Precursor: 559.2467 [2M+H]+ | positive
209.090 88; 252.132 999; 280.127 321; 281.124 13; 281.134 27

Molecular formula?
C11H16F3N3O2
Which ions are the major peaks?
280.127 C11H17F3N3O2+; 252.132 C10H17F3N3O+; 209.090 C8H12F3N2O+
Sum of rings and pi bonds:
4
Present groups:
lactam; tertiary amine; piperazine; trifluoromethyl
Predicted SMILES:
CC1C(=O)NCCN1C1CCN(CC(F)(F)F)C1=O
Identified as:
3-methyl-4-[2-oxo-1-(2,2,2-trifluoroethyl)pyrrolidin-3-yl]piperazin-2-one
MS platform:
Bruker timsTOF Pro 2
Energy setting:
40 eV
CCS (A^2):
210.4
